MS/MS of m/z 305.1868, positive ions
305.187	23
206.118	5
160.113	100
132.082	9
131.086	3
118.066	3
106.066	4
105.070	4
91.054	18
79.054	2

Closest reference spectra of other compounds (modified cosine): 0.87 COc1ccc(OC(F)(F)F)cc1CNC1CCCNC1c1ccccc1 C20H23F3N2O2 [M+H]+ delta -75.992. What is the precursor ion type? [M+H]+. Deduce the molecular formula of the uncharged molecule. C17H24N2O3. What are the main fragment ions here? 206.118 C12H16NO2+, 160.113 C11H14N+, 132.082 C9H10N+, 106.066 C7H8N+, 91.054 C7H7+. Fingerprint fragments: 91.054 = benzyl/tropylium. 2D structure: COC(=O)CC(C)NC(=O)C(c1ccccc1)N1CCCC1. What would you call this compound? methyl 3-[2-phenyl-2-(pyrrolidin-1-yl)acetamido]butanoate. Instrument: Bruker timsTOF Pro 2. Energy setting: stepped 20/40/60 eV. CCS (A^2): 172.9.
